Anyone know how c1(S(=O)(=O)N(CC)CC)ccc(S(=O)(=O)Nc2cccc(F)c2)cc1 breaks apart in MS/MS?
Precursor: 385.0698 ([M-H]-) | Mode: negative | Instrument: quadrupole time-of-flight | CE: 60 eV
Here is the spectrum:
249.0268; 100 | 201.0590; 4 | 185.0651; 25 | 184.0573; 12 | 172.9948; 14 | 165.0585; 2 | 110.0417; 48 <C6H5FN-> | 109.0340; 59 | 90.0359; 2 | 89.0277; 13
